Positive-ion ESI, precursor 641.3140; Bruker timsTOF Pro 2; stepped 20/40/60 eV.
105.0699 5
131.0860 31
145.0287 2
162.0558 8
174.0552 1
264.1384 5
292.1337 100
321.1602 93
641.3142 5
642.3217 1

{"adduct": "[2M+H]+", "neutral_mass": "320.1525", "formula": "C20H20N2O2", "smiles": "O=C1NCC(C(=O)N2CCCc3ccccc3C2)c2ccccc21"}
